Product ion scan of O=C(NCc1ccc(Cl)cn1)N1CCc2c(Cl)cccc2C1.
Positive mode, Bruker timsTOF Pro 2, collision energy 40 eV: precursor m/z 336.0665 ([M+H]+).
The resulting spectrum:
[126.011:100] [168.058:23] [169.017:22] [151.031:10] [176.027:10] [194.037:9] [116.062:6] [159.068:5] [115.055:5] [90.034:4] [139.031:2] [132.081:2]
CCS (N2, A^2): 179.3
